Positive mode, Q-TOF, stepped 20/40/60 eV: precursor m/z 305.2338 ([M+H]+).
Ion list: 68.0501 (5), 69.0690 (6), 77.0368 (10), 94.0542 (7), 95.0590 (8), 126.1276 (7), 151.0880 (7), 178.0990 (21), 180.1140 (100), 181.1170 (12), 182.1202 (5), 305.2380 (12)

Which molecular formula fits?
C17H28N4O
Which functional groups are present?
secondary amine; aniline nitrogen; morpholine; pyrimidine; long alkyl chain
Proposed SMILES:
c1nc(N2CCOCC2)ncc1CNC1CCCCCCC1
Library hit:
N-{[2-(morpholin-4-yl)pyrimidin-5-yl]methyl}cyclooctanamine
